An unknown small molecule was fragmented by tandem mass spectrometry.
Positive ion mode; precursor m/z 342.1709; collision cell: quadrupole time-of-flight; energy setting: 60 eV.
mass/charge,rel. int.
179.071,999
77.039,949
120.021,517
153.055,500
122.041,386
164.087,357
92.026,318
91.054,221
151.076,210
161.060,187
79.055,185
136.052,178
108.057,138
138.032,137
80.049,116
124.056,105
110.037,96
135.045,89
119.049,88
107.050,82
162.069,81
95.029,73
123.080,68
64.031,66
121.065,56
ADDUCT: [M+H]+
NEUTRAL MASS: 341.1627
PRECURSOR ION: C20H24NO4+
FRAGMENTS: 179.071 C10H11O3+, 161.060 C10H9O2+, 153.055 C8H9O3+, 151.076 C9H11O2+, 120.021 C7H4O2+, 92.026 C6H4O+, 91.054 C7H7+, 77.039 C6H5+
DIAGNOSTIC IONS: 91.054 = benzyl/tropylium; 77.039 = phenyl
FORMULA: C20H23NO4
RDBE: 10
GROUPS: alcohol; methoxy; tertiary amine; benzene ring
SMILES: COc1cc(CN2CCc3ccccc3C2CO)cc2c1OCCO2
NAME: {2-[(8-methoxy-2,3-dihydro-1,4-benzodioxin-6-yl)methyl]-1,2,3,4-tetrahydroisoquinolin-1-yl}methanol
